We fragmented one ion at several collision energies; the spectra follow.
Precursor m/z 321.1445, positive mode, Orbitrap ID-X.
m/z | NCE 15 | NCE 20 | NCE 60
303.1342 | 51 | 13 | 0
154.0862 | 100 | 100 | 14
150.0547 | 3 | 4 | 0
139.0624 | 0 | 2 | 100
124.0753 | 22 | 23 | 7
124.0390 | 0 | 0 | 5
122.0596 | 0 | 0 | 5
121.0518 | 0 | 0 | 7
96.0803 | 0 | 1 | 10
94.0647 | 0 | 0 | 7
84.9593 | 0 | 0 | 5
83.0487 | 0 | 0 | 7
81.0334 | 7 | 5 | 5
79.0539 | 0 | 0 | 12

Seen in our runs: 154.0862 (C8H12NO2+) tops the low-energy scan, 139.0624 (C7H9NO2+) tops the high-energy scan.
1. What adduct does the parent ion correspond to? [M+H]+
2. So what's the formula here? C16H20N2O5
3. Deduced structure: COc1cccc(NC(=O)NCC(C)(O)c2ccco2)c1OC
